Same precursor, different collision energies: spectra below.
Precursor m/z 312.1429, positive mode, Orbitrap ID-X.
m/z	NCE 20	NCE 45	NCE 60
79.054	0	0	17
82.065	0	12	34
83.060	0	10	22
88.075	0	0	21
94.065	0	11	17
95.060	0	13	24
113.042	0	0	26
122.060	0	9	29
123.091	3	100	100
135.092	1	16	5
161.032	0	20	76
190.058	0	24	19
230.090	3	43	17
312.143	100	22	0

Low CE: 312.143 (C14H17F3N5+) most intense. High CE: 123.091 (C7H11N2+) most intense.
1. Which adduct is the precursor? [M+H]+
2. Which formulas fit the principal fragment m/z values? 230.090 C10H11F3N3+; 190.058 C7H7F3N3+; 135.092 C8H11N2+; 123.091 C7H11N2+
3. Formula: C14H16F3N5
4. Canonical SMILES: Cc1nc(N2CC(Cn3ccnc3C)C2)cc(C(F)(F)F)n1
